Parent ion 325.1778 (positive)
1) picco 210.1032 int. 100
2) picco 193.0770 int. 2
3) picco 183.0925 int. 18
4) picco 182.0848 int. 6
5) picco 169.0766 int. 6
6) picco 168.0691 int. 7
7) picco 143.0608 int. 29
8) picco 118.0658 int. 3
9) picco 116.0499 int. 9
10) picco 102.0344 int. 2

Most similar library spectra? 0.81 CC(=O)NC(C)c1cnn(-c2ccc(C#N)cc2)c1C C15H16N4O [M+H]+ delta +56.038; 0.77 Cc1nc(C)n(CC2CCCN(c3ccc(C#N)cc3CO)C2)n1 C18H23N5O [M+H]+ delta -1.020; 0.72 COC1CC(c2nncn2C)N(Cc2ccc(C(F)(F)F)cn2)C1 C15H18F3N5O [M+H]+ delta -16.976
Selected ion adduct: [M+H]+
MolecularFormula: C17H20N6O
Which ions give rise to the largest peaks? 210.1032 C13H12N3+, 183.0925 C12H11N2+, 182.0848 C12H10N2+, 169.0766 C11H9N2+, 168.0691 C11H8N2+, 143.0608 C9H7N2+
Identify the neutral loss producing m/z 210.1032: C4H9N3O
Index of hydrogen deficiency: 11
Notes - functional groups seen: methoxy, benzene ring, pyrrolidine, pyrimidine
Q: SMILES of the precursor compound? n1cn(C)c(C2CC(OC)CN2c2nc(C)c3ccccc3n2)n1
MS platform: Bruker timsTOF Pro 2
CE: 60 eV
Collision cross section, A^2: 174.9
